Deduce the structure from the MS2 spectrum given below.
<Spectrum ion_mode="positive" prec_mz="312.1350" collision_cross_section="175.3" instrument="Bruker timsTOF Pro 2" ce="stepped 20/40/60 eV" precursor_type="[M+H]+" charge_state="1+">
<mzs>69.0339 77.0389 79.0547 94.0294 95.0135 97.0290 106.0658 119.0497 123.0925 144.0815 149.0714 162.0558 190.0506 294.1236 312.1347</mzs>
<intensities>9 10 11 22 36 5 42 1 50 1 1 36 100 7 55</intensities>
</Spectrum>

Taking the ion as [M+H]+, the neutral mass is 312.1350 - 1.0073 = 311.1277 Da.
10 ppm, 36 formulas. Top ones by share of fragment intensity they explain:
C17H17N3O3 +2.4 ppm, 100%
C12H18ClN7O +5.1 ppm, 99%
C11H18N7O2P +5.7 ppm, 100%
C10H14FN9O2 +7.3 ppm, 100%
Equal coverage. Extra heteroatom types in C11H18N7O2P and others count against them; C17H17N3O3 stands (+2.4 ppm, RDBE 11).
Diagnostic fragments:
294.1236 C17H16N3O2+, loss of water (H2O)
190.0506 C10H8NO3+, loss of C7H10N2
162.0558 C9H8NO2+, loss of C8H10N2O
123.0925 C7H11N2+, loss of C10H7NO3
106.0658 C7H8N+, loss of C10H10N2O3
94.0294 C5H4NO+, loss of C12H14N2O2
77.0389 C6H5+, loss of C11H13N3O3
69.0339 C4H5O+, loss of C13H13N3O2
Interpreted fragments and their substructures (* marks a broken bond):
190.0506 *C(=O)Cc1nc(-c2ccco2)oc1C
162.0558 *Cc1nc(-c2ccco2)oc1C
123.0925 *NCc1cccc(C)n1
106.0658 *Cc1cccc(C)n1
Which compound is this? 2-[2-(furan-2-yl)-5-methyl-1,3-oxazol-4-yl]-N-[(6-methylpyridin-2-yl)methyl]acetamide, C17H17N3O3, SMILES Cc1cccc(CNC(=O)Cc2nc(-c3ccco3)oc2C)n1.
